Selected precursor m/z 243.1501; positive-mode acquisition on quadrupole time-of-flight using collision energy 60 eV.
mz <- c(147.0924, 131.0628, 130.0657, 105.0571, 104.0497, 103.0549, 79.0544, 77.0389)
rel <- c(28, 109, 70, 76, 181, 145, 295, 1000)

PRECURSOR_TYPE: [M+H]+. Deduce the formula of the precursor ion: C15H19N2O+. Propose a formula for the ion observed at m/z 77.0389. C6H5+. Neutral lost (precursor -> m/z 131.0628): C7H12O. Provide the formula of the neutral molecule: C15H18N2O. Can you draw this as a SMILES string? CC(NC1C=CC(CO)C1)c1cccc(C#N)c1. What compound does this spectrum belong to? 3-(1-{[(1S,4R)-4-(hydroxymethyl)cyclopent-2-en-1-yl]amino}ethyl)benzonitrile.
